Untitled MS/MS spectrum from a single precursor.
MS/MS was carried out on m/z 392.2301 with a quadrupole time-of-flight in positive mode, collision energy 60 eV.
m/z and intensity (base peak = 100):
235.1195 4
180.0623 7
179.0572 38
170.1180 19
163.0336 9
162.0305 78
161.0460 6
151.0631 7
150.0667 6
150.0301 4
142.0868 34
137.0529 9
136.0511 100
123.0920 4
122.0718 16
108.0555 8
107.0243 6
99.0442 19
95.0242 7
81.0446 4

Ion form [M+H]+; neutral M computed as 392.2301 - 1.0073 = 391.2228.
Entry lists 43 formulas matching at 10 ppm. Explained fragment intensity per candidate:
C16H30FN5O5 -0.7 ppm, 91%
C19H29N5O4 +2.2 ppm, 100%
C17H31F2N5OS +2.8 ppm, 97%
C24H29N3O2 -8.1 ppm, 83%
Fragment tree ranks C19H29N5O4 first (+2.2 ppm, RDBE 8).
Assigned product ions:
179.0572 C7H7N4O2+, loss of C12H23NO2
170.1180 C9H16NO2+, loss of C10H14N4O2
162.0305 C7H4N3O2+, loss of C12H26N2O2
161.0460 C7H5N4O+, loss of C12H25NO3
151.0631 C6H7N4O+, loss of C13H23NO3
142.0868 C7H12NO2+, loss of C12H18N4O2
99.0442 C5H7O2+, loss of C14H23N5O2
Parts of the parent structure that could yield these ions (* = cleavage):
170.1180 *CN1CCC(C(=O)OCC)CC1
Final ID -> CCCCn1c(=O)[nH]c(=O)c2c1nc(CN1CCC(C(=O)OCC)CC1)n2C | C19H29N5O4
